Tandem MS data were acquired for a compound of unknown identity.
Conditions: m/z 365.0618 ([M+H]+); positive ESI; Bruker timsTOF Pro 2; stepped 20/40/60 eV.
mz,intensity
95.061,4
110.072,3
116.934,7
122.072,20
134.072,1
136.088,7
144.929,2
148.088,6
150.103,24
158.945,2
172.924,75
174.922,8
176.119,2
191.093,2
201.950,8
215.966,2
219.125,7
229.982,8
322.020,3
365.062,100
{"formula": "C15H17BrN4O2", "name": "1-(4-bromofuran-2-carbonyl)-4-(6-methylpyridazin-3-yl)-1,4-diazepane", "smiles": "Cc1ccc(N2CCCN(C(=O)c3cc(Br)co3)CC2)nn1"}
